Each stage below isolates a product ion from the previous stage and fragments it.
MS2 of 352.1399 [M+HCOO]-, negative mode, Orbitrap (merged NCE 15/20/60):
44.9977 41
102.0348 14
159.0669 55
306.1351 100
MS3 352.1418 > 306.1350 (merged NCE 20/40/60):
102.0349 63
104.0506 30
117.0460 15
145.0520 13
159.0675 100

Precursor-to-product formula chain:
C18H18N5O3- -(CH2O2)-> C17H16N5O-
1. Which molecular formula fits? C17H17N5O
2. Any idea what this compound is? N-(1-phenylethyl)-2-(5-phenyl-2H-tetraazol-2-yl)acetamide
3. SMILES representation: CC(NC(=O)Cn1nnc(-c2ccccc2)n1)c1ccccc1
